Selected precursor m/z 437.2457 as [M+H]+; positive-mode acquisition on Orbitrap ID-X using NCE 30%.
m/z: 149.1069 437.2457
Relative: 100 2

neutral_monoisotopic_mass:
436.2387
Possible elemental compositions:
C24H29FN6O (-0.6 ppm), C20H37ClF4O3 (+3.9 ppm), C31H32O2 (-4.1 ppm), C17H34FN6O4P (+4.8 ppm); 51 CHNOPSFCl formulas within 5 ppm
State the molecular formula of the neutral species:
C24H29FN6O
Suggested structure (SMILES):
COc1ccc(-c2ncnc(N3CCN(Cc4c5c(nn4C)CCCC5)CC3)c2F)cc1
